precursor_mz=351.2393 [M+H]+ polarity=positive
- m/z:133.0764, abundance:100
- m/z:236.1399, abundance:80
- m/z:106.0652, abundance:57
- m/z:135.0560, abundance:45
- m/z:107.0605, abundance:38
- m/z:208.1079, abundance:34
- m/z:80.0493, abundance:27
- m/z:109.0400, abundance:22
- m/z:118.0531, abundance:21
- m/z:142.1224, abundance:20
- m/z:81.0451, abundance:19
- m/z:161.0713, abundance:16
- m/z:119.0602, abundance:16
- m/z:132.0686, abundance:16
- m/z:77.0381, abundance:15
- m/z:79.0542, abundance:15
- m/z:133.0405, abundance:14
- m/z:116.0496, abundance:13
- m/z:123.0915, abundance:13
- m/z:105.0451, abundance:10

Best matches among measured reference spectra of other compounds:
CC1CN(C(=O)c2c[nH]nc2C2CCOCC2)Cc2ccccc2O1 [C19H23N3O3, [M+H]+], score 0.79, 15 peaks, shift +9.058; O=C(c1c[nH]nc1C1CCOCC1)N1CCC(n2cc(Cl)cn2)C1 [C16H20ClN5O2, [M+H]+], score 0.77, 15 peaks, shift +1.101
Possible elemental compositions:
C18H30N4O3 (+0.7 ppm), C16H32F2N4S (+1.3 ppm), C17H34O7 (+4.5 ppm); 20 CHNOPSFCl formulas within 10 ppm
What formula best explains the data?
C18H30N4O3
Assigned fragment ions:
236.1399 C12H18N3O2+, 135.0560 C7H7N2O+, 133.0764 C8H9N2+, 107.0605 C6H7N2+, 106.0652 C7H8N+
Structure, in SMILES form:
CC1CN(CCN(C)C(=O)c2c[nH]nc2C2CCOCC2)CC(C)O1
Which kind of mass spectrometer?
Bruker timsTOF Pro 2
Collision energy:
60 eV
CCS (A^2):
180.6
